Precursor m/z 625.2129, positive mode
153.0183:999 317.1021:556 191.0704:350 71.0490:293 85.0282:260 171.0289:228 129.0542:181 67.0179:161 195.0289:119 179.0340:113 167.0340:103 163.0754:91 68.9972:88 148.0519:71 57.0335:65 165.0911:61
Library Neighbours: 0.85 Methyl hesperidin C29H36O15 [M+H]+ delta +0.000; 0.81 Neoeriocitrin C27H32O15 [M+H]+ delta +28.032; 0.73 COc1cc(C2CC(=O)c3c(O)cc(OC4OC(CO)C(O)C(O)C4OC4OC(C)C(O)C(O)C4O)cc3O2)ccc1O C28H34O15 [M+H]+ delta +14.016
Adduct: [M+H]+
Neutral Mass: 624.2054
Formula: C29H36O15
Groups: ketone; phenol; alcohol; methoxy; glycoside; benzene ring
Smiles: COc1ccc(C=CC(=O)c2c(O)cc(OC3OC(COC4OC(C)C(O)C(O)C4O)C(O)C(O)C3O)cc2OC)cc1O
Name: Hesperidin methylchalcone
Instrument: Orbitrap ID-X, MSn scans merged into one pseudo-MS2
Collision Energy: NCE 15/20/40/60 merged
